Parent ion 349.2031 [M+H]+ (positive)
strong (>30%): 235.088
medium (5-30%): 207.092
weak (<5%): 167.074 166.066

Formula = C21H24N4O
Precursor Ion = C21H25N4O+
Fragments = 235.088 C15H11N2O+, 207.092 C14H11N2+
Rdbe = 12
Smiles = Cc1nc2cc(C(=O)N3CCCC(N)C3C)ccc2n1-c1ccccc1
Instrument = Bruker timsTOF Pro 2
Collision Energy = 40 eV
Ccs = 192.9
